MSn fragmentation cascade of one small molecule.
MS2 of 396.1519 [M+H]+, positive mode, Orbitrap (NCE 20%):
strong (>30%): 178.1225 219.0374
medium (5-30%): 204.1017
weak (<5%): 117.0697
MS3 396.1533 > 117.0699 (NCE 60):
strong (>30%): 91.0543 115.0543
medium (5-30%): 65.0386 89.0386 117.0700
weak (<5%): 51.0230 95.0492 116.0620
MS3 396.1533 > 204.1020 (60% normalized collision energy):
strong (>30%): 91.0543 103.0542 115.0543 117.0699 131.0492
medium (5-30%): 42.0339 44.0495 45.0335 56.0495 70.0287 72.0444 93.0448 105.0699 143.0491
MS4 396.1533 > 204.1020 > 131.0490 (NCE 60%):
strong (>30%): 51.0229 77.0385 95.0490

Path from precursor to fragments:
C19H21F3N3O3+ -(C10H12F3N3O3)-> C9H9+
C19H21F3N3O3+ -(C7H7F3N2O)-> C12H14NO2+ -(C3H7NO)-> C9H7O+
{"formula": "C19H20F3N3O3", "smiles": "c1cc(NC(=O)N2CCOC(Cc3ccccc3)C2)c(=O)n(CC(F)(F)F)c1"}
